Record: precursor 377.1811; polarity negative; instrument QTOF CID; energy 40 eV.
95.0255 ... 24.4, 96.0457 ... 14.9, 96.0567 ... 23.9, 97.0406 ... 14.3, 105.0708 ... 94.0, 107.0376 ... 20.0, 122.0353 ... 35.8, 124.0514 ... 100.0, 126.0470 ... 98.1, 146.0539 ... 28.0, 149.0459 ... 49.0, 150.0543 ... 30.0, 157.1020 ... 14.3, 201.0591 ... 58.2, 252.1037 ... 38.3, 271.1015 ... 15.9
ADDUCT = [M-H]-
NEUTRAL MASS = 378.1867
FORMULA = C19H24F2N4O2
SMILES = Cc1cccc(CC2(O)CCN(C(=O)Nc3cnn(C)c3C(F)F)CC2)c1
